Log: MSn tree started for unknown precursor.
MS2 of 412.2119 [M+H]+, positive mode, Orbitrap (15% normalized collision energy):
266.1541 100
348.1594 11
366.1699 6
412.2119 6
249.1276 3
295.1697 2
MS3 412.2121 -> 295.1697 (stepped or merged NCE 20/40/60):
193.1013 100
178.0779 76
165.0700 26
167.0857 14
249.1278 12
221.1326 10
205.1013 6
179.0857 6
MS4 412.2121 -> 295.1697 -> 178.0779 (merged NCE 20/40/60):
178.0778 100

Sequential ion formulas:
C24H30NO5+ -(C4H7NO3)-> C20H23O2+ -(C6H13O2)-> C14H10+
{"formula": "C24H29NO5", "class": "Biphenyls and derivatives", "smiles": "c1cc(CC(CC(C)C(=O)OCC)NC(=O)CCC(=O)O)ccc1-c1ccccc1", "name": "Sacubitril"}
